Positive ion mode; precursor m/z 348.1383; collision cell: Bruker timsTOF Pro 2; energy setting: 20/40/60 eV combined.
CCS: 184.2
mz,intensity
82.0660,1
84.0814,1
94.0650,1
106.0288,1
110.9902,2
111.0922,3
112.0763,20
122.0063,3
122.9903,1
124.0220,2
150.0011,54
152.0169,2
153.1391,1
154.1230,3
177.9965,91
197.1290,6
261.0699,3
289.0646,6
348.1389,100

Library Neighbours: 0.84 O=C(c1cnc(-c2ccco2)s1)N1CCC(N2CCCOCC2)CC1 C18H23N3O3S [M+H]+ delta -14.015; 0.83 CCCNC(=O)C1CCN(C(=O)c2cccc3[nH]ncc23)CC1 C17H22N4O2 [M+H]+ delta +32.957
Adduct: [M+H]+
Candidate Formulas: C17H21N3O3S (+1.9 ppm), C20H17F4N (+3.8 ppm), C9H25N5O5S2 (+3.8 ppm), C10H22FN3O9 (-8.6 ppm); 71 CHNOPSFCl formulas within 10 ppm
Formula: C17H21N3O3S
Fragments: 177.9965 C8H4NO2S+; 150.0011 C7H4NOS+; 112.0763 C6H10NO+
Smiles: C(C)(C)NC(=O)C1CCN(C(=O)c2cnc(-c3ccco3)s2)CC1
